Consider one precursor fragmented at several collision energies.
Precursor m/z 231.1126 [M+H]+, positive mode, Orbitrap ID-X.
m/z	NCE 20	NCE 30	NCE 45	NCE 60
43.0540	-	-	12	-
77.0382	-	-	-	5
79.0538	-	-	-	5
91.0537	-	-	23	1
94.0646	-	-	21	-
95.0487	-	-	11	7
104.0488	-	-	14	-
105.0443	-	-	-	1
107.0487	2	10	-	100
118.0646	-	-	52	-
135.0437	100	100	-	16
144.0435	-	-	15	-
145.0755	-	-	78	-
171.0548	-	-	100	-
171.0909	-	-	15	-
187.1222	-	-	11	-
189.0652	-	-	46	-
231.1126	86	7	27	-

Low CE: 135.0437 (C8H7O2+) most intense. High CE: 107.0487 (C7H7O+) most intense.
Q: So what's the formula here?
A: C13H14N2O2
Q: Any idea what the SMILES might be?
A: Cc1cc(C)n(Cc2ccc(C(=O)O)cc2)n1
